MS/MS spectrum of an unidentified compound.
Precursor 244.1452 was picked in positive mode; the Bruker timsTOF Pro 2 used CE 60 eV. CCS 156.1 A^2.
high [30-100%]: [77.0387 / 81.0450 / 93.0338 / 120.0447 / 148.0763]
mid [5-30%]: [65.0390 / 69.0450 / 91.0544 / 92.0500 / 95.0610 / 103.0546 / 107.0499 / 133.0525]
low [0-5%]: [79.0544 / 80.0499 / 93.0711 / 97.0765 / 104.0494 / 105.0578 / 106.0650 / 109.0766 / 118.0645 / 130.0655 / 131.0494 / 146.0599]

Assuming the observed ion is [M+H]+, M is 244.1452 - 1.0073 = 243.1379 Da.
At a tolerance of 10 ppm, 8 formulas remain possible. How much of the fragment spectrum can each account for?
C11H18FN3O2 -1.6 ppm, 66%
C14H17N3O +3.1 ppm, 99%
C7H14FN9 +9.5 ppm, 59%
Record: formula C14H17N3O; mass accuracy +3.1 ppm; RDBE 8; chosen by fragment support.
Can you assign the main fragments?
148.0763 C9H10NO+, loss of C5H8N2
120.0447 C7H6NO+, loss of C7H12N2
95.0610 C5H7N2+, loss of C9H11NO
93.0338 C6H5O+, loss of C8H13N3
81.0450 C4H5N2+, loss of C10H13NO
77.0387 C6H5+, loss of C8H13N3O; phenyl
65.0390 C5H5+, loss of C9H13N3O
Possible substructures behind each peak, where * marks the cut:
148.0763 *CN1CCOc2ccccc21
95.0610 *c1ccnn1CC
93.0338 *Oc1ccccc1*
77.0387 *c1ccccc1*
Everything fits CCn1nccc1CN1CCOc2ccccc21, a C14H17N3O molecule.
